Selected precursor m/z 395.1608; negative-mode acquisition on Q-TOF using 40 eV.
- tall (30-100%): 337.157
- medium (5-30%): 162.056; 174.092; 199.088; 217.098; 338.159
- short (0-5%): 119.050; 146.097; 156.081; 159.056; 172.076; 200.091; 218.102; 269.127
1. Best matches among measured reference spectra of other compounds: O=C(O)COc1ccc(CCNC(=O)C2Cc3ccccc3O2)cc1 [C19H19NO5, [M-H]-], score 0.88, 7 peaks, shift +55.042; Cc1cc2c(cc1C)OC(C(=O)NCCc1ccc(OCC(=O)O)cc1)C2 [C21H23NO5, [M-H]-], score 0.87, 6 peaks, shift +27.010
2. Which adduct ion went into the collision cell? [M-H]-
3. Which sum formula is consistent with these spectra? C22H24N2O5
4. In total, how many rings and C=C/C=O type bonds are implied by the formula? 12
5. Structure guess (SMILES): Cc1ccc(N2CCCC2=O)c(C(=O)NCCc2ccc(OCC(=O)O)cc2)c1
